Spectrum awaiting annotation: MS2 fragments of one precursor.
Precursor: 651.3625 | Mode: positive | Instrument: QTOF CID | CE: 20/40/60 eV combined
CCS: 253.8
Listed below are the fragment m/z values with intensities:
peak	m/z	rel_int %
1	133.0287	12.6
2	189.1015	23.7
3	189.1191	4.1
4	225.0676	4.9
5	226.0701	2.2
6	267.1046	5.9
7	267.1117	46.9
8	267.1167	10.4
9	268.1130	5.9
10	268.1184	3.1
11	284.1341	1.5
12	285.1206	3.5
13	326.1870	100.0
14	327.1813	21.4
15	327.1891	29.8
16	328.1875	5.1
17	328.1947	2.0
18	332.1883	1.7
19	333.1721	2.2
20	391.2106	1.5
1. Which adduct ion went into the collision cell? [2M+H]+
2. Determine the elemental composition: C19H23N3O2
3. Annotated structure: CCCNC(=O)c1cccc(C(=O)N(c2cccnc2)C(C)C)c1
